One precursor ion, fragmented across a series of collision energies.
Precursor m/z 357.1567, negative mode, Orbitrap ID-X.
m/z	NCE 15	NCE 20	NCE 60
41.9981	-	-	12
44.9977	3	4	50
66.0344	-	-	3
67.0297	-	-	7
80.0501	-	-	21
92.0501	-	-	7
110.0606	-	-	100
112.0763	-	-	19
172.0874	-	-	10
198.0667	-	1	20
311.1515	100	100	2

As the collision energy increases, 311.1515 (C17H19N4O2-) gives way to 110.0606 (C6H8NO-) as the dominant ion.
{"adduct": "[M+HCOO]-", "fragments": "311.1515 C17H19N4O2-; 198.0667 C11H8N3O-; 112.0763 C6H10NO-; 110.0606 C6H8NO-; 80.0501 C5H6N-; 41.9981 CNO-", "formula": "C17H20N4O2", "smiles": "O=C(Nc1cccc(Cn2cccn2)c1)N1C2CCC1COC2"}
